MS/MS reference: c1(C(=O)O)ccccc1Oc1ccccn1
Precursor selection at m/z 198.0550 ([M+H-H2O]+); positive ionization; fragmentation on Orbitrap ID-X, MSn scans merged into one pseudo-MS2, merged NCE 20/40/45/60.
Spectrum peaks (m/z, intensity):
198.055;100 [C12H8NO2+] 170.060;86 [C11H8NO+] 115.054;36 142.065;21 [C10H8N+] 96.044;20 [C5H6NO+] 78.034;11 [C5H4N+] 89.039;8 [C7H5+]
